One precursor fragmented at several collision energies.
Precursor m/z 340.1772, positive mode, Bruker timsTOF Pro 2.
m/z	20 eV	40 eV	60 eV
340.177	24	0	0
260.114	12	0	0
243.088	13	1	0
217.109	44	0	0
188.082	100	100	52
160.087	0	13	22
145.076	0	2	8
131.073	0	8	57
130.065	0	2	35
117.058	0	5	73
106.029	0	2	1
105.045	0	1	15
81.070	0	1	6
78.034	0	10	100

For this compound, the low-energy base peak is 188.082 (C10H10N3O+) and the high-energy base peak is 78.034 (C5H4N+).
- How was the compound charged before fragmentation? [M+H]+
- Interpreted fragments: 260.114 C12H14N5O2+, 243.088 C12H11N4O2+, 217.109 C11H13N4O+, 188.082 C10H10N3O+, 160.087 C9H10N3+, 105.045 C6H5N2+, 78.034 C5H4N+
- Neutral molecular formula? C18H21N5O2
- Can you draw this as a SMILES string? CC1(c2nnc(-c3ccccn3)o2)CN(C(=O)NC2CC=CCC2)C1
- What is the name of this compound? N-(cyclohex-3-en-1-yl)-3-methyl-3-[5-(pyridin-2-yl)-1,3,4-oxadiazol-2-yl]azetidine-1-carboxamide
